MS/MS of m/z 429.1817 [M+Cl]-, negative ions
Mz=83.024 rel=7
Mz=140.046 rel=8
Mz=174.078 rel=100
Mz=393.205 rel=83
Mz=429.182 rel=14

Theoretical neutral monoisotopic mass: 394.2117. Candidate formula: C21H26N6O2. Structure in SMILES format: c1cc(OCCCC)ccc1C(=O)NCCNc1cc(-n2ccnc2C)ncn1. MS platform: Orbitrap ID-X. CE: NCE 20/30/60 merged.
